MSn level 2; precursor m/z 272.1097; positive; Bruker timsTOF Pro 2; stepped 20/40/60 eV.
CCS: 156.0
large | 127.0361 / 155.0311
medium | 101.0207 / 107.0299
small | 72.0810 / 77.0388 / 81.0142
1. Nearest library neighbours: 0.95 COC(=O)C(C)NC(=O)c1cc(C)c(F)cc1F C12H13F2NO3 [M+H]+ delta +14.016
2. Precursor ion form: [M+H]+
3. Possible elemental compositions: C8H21N3O3S2 (0.0 ppm), C13H15F2NO3 (+1.6 ppm), C8H19ClFN5S (-3.5 ppm), C10H22ClNO3S (+5.6 ppm), C11H15ClFN5 (+8.9 ppm); 23 CHNOPSFCl formulas within 10 ppm
4. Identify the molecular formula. C13H15F2NO3
5. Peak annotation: 155.0311 C8H5F2O+; 127.0361 C7H5F2+
6. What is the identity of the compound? 2-[1-(2,5-difluoro-4-methylphenyl)-N-propylformamido]acetic acid
7. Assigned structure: c1(C)cc(F)c(C(=O)N(CCC)CC(=O)O)cc1F
